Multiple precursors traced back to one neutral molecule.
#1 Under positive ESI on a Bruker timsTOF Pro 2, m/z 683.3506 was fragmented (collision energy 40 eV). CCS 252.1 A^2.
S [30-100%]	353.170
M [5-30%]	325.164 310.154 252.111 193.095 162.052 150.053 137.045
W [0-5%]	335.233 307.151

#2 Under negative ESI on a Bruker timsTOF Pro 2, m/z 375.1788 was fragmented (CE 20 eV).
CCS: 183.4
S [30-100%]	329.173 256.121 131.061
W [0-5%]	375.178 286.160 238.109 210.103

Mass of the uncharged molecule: 330.1807 from 683.3506 as [2M+Na]+; 330.1806 from 375.1788 as [M+HCOO]-.
1. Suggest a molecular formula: C16H22N6O2
2. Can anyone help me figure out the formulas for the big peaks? from the [2M+Na]+ precursor, 353.170 C16H22N6NaO2+, 193.095 C8H14N2NaO2+, 150.053 C6H9NNaO2+
3. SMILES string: c1cc(C)ccc1-n1nnnc1N1CCCC(O)(CC(=O)NC)C1
